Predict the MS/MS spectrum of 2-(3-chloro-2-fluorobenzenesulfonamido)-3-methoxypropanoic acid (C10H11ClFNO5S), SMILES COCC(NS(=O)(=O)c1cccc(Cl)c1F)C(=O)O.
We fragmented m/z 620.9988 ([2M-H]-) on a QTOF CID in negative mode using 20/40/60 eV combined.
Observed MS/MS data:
{"x": [309.9962,213.9735,192.9526,233.9798,128.9906,177.9967,261.9924],
 "intensity": [1.00,0.25,0.17,0.09,0.08,0.03,0.02]}
